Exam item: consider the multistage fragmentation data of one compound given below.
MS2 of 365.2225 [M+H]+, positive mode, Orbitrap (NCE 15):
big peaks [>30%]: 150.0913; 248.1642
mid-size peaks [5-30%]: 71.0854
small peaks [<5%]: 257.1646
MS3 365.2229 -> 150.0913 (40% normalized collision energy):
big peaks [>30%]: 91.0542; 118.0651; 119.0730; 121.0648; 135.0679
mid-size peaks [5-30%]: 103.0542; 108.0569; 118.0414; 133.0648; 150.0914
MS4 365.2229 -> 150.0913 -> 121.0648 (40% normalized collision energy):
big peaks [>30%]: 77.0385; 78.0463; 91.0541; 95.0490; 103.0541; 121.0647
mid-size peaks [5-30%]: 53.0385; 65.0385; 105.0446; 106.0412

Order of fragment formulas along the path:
C23H29N2O2+ -(C14H17NO)-> C9H12NO+ -(CH3N)-> C8H9O+
1. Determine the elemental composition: C23H28N2O2
2. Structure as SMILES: c1(C(CNC(=O)C(CC)CC)c2c[nH]c3ccccc23)ccc(OC)cc1
